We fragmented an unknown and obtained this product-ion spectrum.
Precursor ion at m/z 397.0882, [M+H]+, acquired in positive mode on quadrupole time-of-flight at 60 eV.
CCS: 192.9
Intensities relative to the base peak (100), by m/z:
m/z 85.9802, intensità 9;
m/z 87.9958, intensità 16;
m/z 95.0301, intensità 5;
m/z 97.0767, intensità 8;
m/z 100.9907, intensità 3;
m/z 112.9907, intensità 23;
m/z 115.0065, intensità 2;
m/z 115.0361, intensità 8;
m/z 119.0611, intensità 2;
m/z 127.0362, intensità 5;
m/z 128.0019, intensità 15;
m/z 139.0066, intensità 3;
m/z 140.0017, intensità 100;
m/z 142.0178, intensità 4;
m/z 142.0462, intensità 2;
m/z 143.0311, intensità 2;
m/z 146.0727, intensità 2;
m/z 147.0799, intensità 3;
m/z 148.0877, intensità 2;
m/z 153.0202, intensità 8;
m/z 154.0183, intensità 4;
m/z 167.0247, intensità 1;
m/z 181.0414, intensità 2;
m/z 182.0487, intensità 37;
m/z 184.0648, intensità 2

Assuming [M+H]+, subtracting the adduct gives 397.0882 - 1.0073 = 396.0809 Da for the neutral.
Taking C17H15ClF2N4O3 from the 219 candidates at 10 ppm (+2.1 ppm error, RDBE 11).
Assigned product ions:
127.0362 C7H5F2+, loss of C10H11ClN4O3
115.0361 C6H5F2+, loss of C11H11ClN4O3
Fragmentation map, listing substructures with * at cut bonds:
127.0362 *C(*)c1cc(F)ccc1F
115.0361 *c1cc(F)ccc1F
We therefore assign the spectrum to O=C(NC(C(=O)O)c1cc(F)ccc1F)c1nc(N2CCCC2)ncc1Cl, a compound of formula C17H15ClF2N4O3.
